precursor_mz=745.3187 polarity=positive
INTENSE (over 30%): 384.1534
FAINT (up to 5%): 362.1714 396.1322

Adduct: [2M+Na]+. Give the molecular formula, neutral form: C18H23N3O5. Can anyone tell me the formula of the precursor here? C36H46N6NaO10+. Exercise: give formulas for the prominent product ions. 384.1534 C18H23N3NaO5+. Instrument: Bruker timsTOF Pro 2. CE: 20 eV. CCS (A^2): 264.0.
